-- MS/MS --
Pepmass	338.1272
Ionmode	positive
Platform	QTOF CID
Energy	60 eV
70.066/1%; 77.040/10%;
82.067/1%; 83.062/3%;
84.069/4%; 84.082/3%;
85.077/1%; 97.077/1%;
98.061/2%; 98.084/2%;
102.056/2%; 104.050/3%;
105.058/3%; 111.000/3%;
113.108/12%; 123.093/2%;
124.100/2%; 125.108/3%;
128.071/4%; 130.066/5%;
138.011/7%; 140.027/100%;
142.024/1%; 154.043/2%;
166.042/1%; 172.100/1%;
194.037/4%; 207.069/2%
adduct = [M+H]+
formula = C16H20ClN3O3
fragments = 194.037 C10H9ClNO+, 140.027 C7H7ClN+, 138.011 C7H5ClN+, 113.108 C6H13N2+, 77.040 C6H5+
diagnostic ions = 77.040 = phenyl
smiles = O=C(CO)N1CCN(C2CCN(c3ccccc3Cl)C2=O)CC1
